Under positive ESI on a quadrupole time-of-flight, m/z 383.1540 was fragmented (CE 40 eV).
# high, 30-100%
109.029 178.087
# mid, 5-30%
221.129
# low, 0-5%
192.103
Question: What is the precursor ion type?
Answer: [M+H]+
Question: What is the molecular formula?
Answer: C20H22N4O2S
Question: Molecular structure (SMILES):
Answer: Cc1occc1C(=O)NC1CCN(Cc2nnc(-c3ccccc3)s2)CC1
Question: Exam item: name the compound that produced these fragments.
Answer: 2-methyl-N-{1-[(5-phenyl-1,3,4-thiadiazol-2-yl)methyl]piperidin-4-yl}furan-3-carboxamide
